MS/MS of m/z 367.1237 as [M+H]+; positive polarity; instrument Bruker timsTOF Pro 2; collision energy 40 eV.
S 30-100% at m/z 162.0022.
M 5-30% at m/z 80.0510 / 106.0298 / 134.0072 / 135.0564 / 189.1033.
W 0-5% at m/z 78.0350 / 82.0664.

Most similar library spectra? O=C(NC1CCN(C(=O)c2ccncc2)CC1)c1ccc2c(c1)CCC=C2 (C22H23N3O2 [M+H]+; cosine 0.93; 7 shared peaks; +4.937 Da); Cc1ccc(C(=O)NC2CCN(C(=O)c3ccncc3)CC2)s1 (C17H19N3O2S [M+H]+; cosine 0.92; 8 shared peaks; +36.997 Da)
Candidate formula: C19H18N4O2S
Major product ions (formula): 189.1033 C11H13N2O+, 162.0022 C8H4NOS+, 135.0564 C7H7N2O+, 134.0072 C7H4NS+, 80.0510 C5H6N+
List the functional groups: amide, benzene ring, pyridine, piperidine, thiazole
Annotation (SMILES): c1c(C(=O)NC2CCN(C(=O)c3ccncc3)CC2)ccc2ncsc12
